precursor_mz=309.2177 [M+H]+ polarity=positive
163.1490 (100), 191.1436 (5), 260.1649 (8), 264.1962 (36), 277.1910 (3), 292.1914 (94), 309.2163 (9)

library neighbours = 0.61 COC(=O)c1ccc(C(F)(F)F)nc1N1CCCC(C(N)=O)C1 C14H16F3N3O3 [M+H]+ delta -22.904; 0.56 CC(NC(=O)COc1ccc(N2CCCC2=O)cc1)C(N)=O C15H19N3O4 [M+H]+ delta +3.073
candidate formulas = C17H28N2O3 (+1.4 ppm), C11H29N6O2P (+4.7 ppm), C17H31ClF2 (+7.1 ppm), C17H28F4 (-7.4 ppm); 14 CHNOPSFCl formulas within 10 ppm
formula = C17H28N2O3
fragments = 292.1914 C17H26NO3+; 264.1962 C16H26NO2+; 260.1649 C16H22NO2+; 191.1436 C13H19O+; 163.1490 C12H19+
smiles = C1C2(C)CC3CC1(C)CC(C(=O)NC(COC)C(N)=O)(C3)C2
instrument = Bruker timsTOF Pro 2
collision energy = 20 eV
ccs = 176.3
